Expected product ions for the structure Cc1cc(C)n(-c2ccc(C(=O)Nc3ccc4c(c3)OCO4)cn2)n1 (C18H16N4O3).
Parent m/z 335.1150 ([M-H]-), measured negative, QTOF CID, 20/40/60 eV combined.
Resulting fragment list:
mass: 335.1153 307.1205 306.1121 172.0880 134.0251 106.0307 95.0621 78.0359
rel. int.: 100.0 23.2 18.7 17.6 44.5 7.0 51.5 5.0
